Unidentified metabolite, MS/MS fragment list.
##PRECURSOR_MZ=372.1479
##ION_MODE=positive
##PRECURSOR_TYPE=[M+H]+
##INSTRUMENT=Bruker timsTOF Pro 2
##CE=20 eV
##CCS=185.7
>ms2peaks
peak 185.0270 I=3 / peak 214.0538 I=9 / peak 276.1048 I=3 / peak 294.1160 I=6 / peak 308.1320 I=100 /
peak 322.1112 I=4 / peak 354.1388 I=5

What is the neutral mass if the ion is [M+H]+? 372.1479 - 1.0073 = 371.1406 Da.
77 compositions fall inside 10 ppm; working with C17H25NO6S (+1.0 ppm; RDBE 6).
Fragment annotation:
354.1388 C17H24NO5S+, loss of water (H2O)
322.1112 C16H20NO4S+, loss of CH6O2
308.1320 C16H22NO3S+, loss of CH4O3
294.1160 C15H20NO3S+, loss of C2H6O3
214.0538 C9H12NO3S+, loss of C8H14O3
Result: 2-{4-hydroxy-1-[3-(methoxymethyl)benzenesulfonyl]piperidin-4-yl}-2-methylpropanoic acid | C17H25NO6S | COCc1cccc(S(=O)(=O)N2CCC(O)(C(C)(C)C(=O)O)CC2)c1
